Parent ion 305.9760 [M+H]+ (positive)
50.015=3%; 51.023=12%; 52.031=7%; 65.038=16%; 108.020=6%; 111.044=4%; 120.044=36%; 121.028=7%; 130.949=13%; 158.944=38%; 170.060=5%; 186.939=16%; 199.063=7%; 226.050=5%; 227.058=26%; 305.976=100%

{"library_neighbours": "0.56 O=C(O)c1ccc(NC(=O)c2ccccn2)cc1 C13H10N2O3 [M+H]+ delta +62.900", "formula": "C13H8BrNO3", "fragments": "227.058 C13H9NO3+; 199.063 C12H9NO2+; 65.038 C5H5+", "neutral_losses": "Br (a bromine radical) to 227.058", "smiles": "Oc1ccc(-c2nc3cc(O)cc(Br)c3o2)cc1", "instrument": "Orbitrap ID-X, MSn scans merged into one pseudo-MS2", "collision_energy": "stepped or merged NCE 20/40/60"}
